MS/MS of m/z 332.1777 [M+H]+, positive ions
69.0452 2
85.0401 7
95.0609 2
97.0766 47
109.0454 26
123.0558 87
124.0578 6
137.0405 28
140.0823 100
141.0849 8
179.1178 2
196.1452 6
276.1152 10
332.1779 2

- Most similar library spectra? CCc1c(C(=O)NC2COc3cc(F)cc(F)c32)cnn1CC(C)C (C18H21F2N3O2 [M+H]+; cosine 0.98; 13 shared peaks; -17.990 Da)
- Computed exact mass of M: 331.1696
- Elemental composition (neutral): C18H22FN3O2
- For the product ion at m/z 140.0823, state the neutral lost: C12H13FO
- Proposed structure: CCc1c(C(=O)NC2COc3cccc(F)c32)cnn1CC(C)C
- Instrument: Bruker timsTOF Pro 2
- Collision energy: 40 eV
- Collision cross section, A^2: 185.7
